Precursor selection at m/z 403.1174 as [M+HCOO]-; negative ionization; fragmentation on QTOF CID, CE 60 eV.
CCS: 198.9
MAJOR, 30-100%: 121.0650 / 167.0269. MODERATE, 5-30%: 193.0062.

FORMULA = C18H19ClN4O2
FRAGMENTS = 193.0062 C10H6ClO2-; 167.0269 C9H8ClO-; 121.0650 C8H9O-
RDBE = 11
SMILES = Clc1ccc2c(c1)C(C(=O)N1CCn3c(nnc3C3CC3)C1)CCO2
